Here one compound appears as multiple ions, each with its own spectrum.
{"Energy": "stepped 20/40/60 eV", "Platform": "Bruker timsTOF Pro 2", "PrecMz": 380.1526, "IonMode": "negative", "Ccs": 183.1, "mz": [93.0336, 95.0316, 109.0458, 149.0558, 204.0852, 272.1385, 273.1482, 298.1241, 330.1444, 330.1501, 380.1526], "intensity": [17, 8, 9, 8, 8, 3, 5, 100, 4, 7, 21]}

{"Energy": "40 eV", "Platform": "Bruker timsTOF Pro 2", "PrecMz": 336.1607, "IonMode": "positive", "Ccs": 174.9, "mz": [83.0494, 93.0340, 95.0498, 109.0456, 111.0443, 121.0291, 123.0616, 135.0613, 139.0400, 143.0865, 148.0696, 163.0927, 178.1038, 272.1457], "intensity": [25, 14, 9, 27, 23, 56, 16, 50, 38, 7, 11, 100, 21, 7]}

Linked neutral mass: 335.1544 from 380.1526 as [M+HCOO]-, 335.1534 from 336.1607 as [M+H]+
Q: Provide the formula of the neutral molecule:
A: C18H22FNO4
Q: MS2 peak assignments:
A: from the [M+HCOO]- precursor, 298.1241 C18H17FNO2-, 109.0458 C7H6F-, 95.0316 C6H4F-, 93.0336 C6H5O-
Q: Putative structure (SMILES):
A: CC1CCN(C(=O)C2=CC(O)C(O)C(O)C2)C1c1cccc(F)c1
